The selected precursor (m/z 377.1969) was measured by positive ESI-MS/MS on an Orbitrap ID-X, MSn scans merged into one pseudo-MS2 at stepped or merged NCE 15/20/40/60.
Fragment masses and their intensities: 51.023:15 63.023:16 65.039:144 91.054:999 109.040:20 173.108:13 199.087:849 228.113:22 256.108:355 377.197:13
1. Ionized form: [M+H]+
2. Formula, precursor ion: C22H25N4O2+
3. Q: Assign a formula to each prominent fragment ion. 256.108 C14H14N3O2+; 199.087 C12H11N2O+; 91.054 C7H7+
4. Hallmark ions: 91.054 = benzyl/tropylium
5. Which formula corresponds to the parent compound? C22H24N4O2
6. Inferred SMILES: Cc1cccc(C)c1NC(=O)CNC(=O)c1cnn(Cc2ccccc2)c1C
